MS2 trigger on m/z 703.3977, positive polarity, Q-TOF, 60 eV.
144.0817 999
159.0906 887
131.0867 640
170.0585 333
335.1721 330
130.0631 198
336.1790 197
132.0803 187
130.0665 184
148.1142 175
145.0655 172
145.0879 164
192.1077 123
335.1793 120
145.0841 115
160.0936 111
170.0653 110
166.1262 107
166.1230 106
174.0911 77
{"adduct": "[2M+H]+", "formula": "C21H25N3O2", "fragments": "166.1230 C10H16NO+, 148.1142 C10H14N+, 145.0655 C10H9O+, 144.0817 C10H10N+, 132.0803 C9H10N+, 131.0867 C10H11+, 130.0665 C9H8N+", "smiles": "NC(Cc1c[nH]c2ccccc12)C(=O)NCC(CCO)c1ccccc1", "name": "(2R)-2-amino-N-(4-hydroxy-2-phenylbutyl)-3-(1H-indol-3-yl)propanamide"}
